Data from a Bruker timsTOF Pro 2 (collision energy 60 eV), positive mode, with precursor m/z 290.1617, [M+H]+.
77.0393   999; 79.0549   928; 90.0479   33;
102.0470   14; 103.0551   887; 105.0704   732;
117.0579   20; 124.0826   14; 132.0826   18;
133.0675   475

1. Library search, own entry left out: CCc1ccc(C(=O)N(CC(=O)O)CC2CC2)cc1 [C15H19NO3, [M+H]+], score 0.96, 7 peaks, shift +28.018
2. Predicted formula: C14H19N5O2
3. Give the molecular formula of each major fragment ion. 133.0675 C9H9O+; 105.0704 C8H9+; 103.0551 C8H7+; 90.0479 C7H6+; 79.0549 C6H7+; 77.0393 C6H5+
4. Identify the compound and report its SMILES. CCc1ccc(C(=O)NC(C)(COC)c2nn[nH]n2)cc1
